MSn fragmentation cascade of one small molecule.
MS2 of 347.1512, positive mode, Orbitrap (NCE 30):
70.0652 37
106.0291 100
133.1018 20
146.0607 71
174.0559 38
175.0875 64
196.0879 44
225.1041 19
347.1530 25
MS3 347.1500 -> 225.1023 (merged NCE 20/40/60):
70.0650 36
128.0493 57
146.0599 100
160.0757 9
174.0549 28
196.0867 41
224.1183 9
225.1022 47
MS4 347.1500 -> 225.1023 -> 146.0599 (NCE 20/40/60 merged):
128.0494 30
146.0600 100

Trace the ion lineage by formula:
C20H19N4O2+ -(C6H6N2O)-> C14H13N2O+ -(C5H5N)-> C9H8NO+
Adduct	[M+H]+
Formula	C20H18N4O2
Smiles	c1(C(=O)NC2CCN(C(=O)c3ccncc3)C2)ccc2ccccc2n1
